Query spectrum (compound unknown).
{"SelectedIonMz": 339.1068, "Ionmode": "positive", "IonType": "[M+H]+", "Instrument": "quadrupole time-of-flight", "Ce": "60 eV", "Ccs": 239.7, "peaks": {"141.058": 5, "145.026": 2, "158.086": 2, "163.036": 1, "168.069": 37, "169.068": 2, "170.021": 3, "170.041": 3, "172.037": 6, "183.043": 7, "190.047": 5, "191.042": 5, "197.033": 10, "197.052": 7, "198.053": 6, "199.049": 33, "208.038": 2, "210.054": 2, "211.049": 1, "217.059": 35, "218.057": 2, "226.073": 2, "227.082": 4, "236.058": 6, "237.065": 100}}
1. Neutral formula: C15H13F3N4O2
2. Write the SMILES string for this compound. Cc1nnc(C2CC(O)CN2c2ccc(C(F)(F)F)cc2C#N)o1
